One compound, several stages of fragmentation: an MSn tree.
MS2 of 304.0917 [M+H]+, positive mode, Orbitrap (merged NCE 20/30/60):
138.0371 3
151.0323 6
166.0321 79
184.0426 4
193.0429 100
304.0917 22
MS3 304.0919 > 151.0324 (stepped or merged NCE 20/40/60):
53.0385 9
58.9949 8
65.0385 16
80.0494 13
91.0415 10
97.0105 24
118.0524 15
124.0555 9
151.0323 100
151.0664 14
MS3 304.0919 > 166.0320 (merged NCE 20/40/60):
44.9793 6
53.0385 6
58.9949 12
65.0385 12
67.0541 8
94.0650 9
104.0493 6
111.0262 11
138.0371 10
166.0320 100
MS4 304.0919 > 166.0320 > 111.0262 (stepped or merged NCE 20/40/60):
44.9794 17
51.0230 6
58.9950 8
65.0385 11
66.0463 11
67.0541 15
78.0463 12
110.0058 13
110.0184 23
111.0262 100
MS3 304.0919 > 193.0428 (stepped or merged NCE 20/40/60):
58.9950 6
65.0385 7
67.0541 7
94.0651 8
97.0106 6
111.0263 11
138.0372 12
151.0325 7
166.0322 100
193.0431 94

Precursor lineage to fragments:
C15H15FN3OS+ -(C8H8FNO)-> C7H7N2S+
C15H15FN3OS+ -(C6H6FN)-> C9H9N2OS+
formula: C15H14FN3OS
smiles: Cc1sc2nc(CNc3ccc(F)cc3)[nH]c(=O)c2c1C
